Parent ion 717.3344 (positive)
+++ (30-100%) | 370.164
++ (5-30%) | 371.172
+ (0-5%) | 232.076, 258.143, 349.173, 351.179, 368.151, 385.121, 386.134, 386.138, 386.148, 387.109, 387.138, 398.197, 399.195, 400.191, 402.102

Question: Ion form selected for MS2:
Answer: [2M+Na]+
Question: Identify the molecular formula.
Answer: C19H25NO5
Question: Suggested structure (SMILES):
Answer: COc1ccc(C)cc1C1(CNC(=O)C2CC2C(=O)O)CCOCC1
Question: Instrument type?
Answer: Bruker timsTOF Pro 2
Question: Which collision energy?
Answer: 40 eV
Question: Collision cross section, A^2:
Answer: 262.7
